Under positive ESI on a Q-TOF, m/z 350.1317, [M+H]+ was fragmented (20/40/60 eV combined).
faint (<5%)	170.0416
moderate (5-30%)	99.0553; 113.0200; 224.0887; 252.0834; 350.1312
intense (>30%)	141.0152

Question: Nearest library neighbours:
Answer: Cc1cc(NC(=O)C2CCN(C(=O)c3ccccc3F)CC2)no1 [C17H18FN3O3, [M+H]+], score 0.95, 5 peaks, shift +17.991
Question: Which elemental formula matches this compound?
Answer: C17H17F2N3O3
Question: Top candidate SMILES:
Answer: Cc1cc(NC(=O)C2CCN(C(=O)c3c(F)cccc3F)CC2)no1
